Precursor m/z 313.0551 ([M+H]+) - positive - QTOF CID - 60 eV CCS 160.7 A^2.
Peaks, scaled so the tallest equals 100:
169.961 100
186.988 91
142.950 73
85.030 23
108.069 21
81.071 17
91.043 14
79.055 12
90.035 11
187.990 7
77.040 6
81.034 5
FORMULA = C13H17BrN2O2
SMILES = Cc1nc(NC(=O)CCC2CCCO2)ccc1Br
